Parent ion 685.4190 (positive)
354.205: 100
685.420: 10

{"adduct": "[2M+Na]+", "formula": "C20H29NO3", "fragments": "354.205 C20H29NNaO3+", "rdbe": "7", "instrument": "Bruker timsTOF Pro 2", "collision_energy": "stepped 20/40/60 eV", "ccs": "269.3"}
